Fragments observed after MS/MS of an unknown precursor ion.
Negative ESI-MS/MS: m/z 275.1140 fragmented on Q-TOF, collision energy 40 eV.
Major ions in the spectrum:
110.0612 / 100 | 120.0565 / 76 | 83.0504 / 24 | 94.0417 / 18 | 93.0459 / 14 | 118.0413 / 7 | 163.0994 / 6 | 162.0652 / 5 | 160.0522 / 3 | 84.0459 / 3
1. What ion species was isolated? [M-H]-
2. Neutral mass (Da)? 276.1222
3. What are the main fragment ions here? 120.0565 C6H6N3-; 110.0612 C6H8NO-; 94.0417 C4H4N3-; 93.0459 C5H5N2-; 83.0504 C5H7O-
4. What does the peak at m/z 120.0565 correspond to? C6H6N3-
5. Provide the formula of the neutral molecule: C13H16N4O3
6. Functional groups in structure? carboxylic acid; amide; aniline nitrogen; piperazine
7. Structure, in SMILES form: O=C(O)C1(C(=O)N2CCN(c3cccnn3)CC2)CC1
